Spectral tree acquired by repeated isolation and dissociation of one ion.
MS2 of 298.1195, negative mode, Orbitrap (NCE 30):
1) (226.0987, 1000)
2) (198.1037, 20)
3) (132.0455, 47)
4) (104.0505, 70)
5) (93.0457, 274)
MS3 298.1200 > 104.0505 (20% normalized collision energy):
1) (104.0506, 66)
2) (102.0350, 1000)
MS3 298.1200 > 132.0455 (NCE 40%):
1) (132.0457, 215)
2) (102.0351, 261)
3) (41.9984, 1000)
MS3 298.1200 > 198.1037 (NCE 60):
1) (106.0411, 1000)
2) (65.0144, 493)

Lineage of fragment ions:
C16H16N3O3- -(C9H10N2O3)-> C7H6N-
C16H16N3O3- -(C8H10N2O2)-> C8H6NO-
C16H16N3O3- -(C4H4O3)-> C12H12N3-
1. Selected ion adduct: [M-H]-
2. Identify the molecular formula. C16H17N3O3
3. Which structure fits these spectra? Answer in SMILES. Cc1cc(C(=O)N(CCC(=O)O)Cc2ccccc2)ncn1
